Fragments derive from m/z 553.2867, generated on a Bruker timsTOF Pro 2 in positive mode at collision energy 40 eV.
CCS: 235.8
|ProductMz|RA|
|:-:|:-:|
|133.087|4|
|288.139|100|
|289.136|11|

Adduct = [2M+Na]+
Neutral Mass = 265.1478
Formula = C15H20FNO2
Precursor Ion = C30H40F2N2NaO4+
